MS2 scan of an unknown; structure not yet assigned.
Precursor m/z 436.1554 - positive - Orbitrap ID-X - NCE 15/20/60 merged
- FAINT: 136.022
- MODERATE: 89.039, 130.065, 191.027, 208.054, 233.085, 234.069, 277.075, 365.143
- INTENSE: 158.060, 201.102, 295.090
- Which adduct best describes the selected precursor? [M+H]+
- Exact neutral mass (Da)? 435.1477
- Annotation, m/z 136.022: C7H6NS+
- Interpret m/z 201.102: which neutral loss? C9H9N5OS
- Predicted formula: C21H21N7O2S
- SMILES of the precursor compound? Cn1c(C(=O)NCCNC(=O)c2c(-n3cnnn3)sc3c2CCC3)cc2ccccc21
